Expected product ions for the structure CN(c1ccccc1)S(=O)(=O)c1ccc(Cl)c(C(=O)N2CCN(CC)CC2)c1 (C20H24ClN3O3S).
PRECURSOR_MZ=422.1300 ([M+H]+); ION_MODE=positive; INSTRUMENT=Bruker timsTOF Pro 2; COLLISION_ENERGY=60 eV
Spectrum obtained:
(75.023,5);(106.065,9);(107.073,7);(109.992,28);(113.108,6);(126.995,6);(137.987,100);(138.995,41);(154.990,8);(182.060,6);(202.957,12);(207.045,12);(209.061,29);(218.037,18);(252.102,6)
Collision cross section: 202.7
